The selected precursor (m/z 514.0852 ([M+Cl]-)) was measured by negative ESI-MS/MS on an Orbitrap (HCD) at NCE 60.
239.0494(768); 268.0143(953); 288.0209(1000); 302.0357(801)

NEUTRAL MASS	479.1160
CANDIDATE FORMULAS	C24H19ClFN5O3 (-0.5 ppm), C15H22ClN7O9 (-2.0 ppm), C18H22F4N5O2PS (-2.1 ppm), C26H22ClNO6 (+4.7 ppm); 181 CHNOPSFCl formulas within 5 ppm
FORMULA	C24H19ClFN5O3
GROUPS	alcohol, nitrile, benzene ring, pyridine, aryl fluoride, aryl chloride
SMILES	N#Cc1ccc(Cn2nc(-c3cc(Cl)c(NCC(O)CO)nc3F)c3ccccc3c2=O)cc1
NAME	HBV-IN-4
